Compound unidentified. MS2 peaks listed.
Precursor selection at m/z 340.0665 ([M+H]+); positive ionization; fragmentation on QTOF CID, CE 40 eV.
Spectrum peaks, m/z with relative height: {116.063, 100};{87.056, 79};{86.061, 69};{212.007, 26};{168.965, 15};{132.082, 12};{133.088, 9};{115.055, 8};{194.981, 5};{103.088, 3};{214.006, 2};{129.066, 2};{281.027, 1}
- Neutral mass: 339.0582
- What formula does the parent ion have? C14H19BrN3O2+
- Note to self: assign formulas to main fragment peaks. 212.007 C9H11BrN+, 168.965 C7H6Br+, 116.063 C9H8+, 87.056 C3H7N2O+, 86.061 C4H8NO+
- m/z 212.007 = C9H11BrN+
- Neutral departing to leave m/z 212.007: C5H8N2O2
- What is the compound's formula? C14H18BrN3O2
- Sum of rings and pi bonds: 7
- List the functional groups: amide; urea; benzene ring; aryl bromide
- Candidate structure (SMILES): CC(=O)NCCNC(=O)NC1CC1c1ccccc1Br
- Molecule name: N-[2-({[(1R,2S)-2-(2-bromophenyl)cyclopropyl]carbamoyl}amino)ethyl]acetamide
